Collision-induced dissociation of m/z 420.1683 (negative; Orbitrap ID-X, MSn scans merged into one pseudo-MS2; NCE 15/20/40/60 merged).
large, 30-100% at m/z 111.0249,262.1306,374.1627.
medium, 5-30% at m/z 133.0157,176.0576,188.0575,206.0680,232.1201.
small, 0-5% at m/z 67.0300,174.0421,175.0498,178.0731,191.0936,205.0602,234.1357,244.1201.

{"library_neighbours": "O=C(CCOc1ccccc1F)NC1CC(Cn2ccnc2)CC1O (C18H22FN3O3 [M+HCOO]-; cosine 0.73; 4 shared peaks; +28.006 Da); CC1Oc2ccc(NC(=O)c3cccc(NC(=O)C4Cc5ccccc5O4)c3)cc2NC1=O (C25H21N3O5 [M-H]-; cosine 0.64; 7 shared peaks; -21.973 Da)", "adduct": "[M+HCOO]-", "candidate_formulas": "C14H26F4N3O2P (+0.6 ppm), C13H23ClFN9O (+0.8 ppm), C18H22FN5O3 (-1.5 ppm), C11H28ClFN7O2P (-3.6 ppm), C13H25F4N5OS (-4.0 ppm); 37 CHNOPSFCl formulas within 5 ppm", "formula": "C18H22FN5O3", "fragments": "374.1627 C18H21FN5O3-; 262.1306 C12H16N5O2-; 232.1201 C11H14N5O-; 206.0680 C8H8N5O2-; 188.0575 C8H6N5O-; 176.0576 C7H6N5O-; 133.0157 C5HN4O-; 111.0249 C6H4FO-", "smiles": "C(Nc1nc2c(cnn2C(C)(C)C)c(=O)[nH]1)C(O)COc1ccc(F)cc1"}
